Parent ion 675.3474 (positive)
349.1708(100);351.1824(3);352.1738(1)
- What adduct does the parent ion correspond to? [2M+Na]+
- MONOISOTOPIC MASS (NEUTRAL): 326.1794
- Suggest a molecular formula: C20H23FN2O
- Instrument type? Bruker timsTOF Pro 2
- Collision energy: 40 eV
- CCS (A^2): 256.4
